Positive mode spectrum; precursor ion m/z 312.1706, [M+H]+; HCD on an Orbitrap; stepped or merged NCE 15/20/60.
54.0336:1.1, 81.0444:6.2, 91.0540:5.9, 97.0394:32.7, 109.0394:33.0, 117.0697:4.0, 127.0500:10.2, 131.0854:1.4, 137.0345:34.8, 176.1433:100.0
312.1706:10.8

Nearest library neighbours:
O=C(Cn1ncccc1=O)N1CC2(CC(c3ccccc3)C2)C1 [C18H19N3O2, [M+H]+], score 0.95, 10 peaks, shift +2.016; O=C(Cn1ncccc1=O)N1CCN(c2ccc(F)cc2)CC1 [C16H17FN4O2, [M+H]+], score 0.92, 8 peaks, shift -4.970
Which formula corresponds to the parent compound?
C18H21N3O2
Informative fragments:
91.0540 = benzyl/tropylium
Best-matching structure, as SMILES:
O=C(Cn1ncccc1=O)N1CCC(Cc2ccccc2)CC1
